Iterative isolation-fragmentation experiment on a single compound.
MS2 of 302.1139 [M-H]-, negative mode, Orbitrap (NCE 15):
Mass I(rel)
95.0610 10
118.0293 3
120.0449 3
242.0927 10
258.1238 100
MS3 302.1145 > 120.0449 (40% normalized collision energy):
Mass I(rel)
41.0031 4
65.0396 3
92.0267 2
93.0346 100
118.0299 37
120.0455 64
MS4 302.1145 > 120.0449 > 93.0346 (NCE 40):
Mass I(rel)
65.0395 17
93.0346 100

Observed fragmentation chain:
C15H16N3O4- -(C8H10N2O3)-> C7H6NO- -(CHN)-> C6H5O-
Q: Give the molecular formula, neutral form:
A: C15H17N3O4
Q: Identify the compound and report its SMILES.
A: COc1ccc(C(NC(=O)c2cc(C)nn2C)C(=O)O)cc1
